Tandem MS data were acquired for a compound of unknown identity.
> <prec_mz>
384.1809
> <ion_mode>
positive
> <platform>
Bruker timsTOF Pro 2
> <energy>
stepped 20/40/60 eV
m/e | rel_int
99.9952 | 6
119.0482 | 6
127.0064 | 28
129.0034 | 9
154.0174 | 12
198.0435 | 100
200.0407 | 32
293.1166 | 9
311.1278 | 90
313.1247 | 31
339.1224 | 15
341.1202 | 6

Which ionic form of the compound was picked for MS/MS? [M+H]+
Which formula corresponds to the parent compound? C17H26ClN5O3
Identify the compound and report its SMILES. CC(C)CC(NC(=O)c1nc(N2CCOCC2)ncc1Cl)C(=O)N(C)C
